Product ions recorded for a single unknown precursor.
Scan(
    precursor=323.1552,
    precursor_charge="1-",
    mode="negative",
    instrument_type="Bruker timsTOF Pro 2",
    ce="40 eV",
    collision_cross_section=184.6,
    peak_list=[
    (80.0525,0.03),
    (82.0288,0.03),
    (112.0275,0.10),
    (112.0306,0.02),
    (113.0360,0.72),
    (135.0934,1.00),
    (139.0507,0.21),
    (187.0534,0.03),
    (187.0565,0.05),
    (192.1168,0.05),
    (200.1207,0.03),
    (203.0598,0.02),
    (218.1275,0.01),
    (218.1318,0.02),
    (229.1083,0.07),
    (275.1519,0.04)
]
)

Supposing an [M-H]- ion, M works out to 323.1552 + 1.0073 = 324.1625 Da.
Elemental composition C15H24N4O2S (+1.5 ppm, RDBE 6), picked from 33 formulas within 10 ppm.
What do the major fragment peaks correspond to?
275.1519 C14H19N4O2-, loss of methanethiol (CH4S)
229.1083 C12H13N4O-, loss of C3H10OS
139.0507 C6H7N2O2-, loss of C9H16N2S
135.0934 C8H11N2-, loss of C7H12N2O2S
113.0360 C4H5N2O2-, loss of C11H18N2S
112.0275 C4H4N2O2-, loss of C11H19N2S
82.0288 C4H4NO-, loss of C11H19N3OS
Putative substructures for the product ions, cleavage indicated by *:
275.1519 *CCC(NC(=O)c1cnc2n1CCC(C)C2)C(=O)NC
139.0507 *CCC(NC(*)=O)C(=O)NC
135.0934 *c1cnc2n1CCC(C)C2
113.0360 *C(=O)NC(*)C(=O)NC
Final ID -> CNC(=O)C(CCSC)NC(=O)c1cnc2n1CCC(C)C2 | C15H24N4O2S
